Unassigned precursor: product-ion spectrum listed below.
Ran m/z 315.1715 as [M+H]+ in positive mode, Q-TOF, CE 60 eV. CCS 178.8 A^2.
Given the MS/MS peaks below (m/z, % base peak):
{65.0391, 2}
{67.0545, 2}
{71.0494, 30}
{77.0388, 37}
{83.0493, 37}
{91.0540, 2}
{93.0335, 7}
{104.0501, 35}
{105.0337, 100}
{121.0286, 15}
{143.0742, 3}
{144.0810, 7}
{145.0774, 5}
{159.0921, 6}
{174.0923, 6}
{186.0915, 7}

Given [M+H]+, one obtains M = 315.1715 - 1.0073 = 314.1642 Da.
Mass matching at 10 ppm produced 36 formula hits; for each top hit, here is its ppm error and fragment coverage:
C11H22N8OS +1.6 ppm, 98%
C18H22N2O3 +3.8 ppm, 100%
C12H23N6O2P +7.0 ppm, 100%
C13H20F2N6O -7.8 ppm, 98%
C11H19FN8O2 +8.7 ppm, 100%
Candidate C18H22N2O3 preferred (+3.8 ppm, RDBE 9); candidates such as C12H23N6O2P achieve the same coverage only with more heteroatom kinds.
Assigned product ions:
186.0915 C12H12NO+, loss of C6H11NO2
159.0921 C10H11N2+, loss of C8H12O3
144.0810 C10H10N+, loss of C8H13NO3
93.0335 C6H5O+, loss of C12H18N2O2
83.0493 C5H7O+, loss of C13H16N2O2
77.0388 C6H5+, loss of C12H18N2O3; phenyl
71.0494 C4H7O+, loss of C14H16N2O2
Bond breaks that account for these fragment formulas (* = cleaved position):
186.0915 *CCc1nc(-c2ccccc2)oc1C
83.0493 *CC1CCCO1
77.0388 *c1ccccc1
71.0494 *C1CCCO1
Everything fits Cc1oc(-c2ccccc2)nc1CCNC(=O)CC1CCCO1, a C18H22N2O3 molecule.
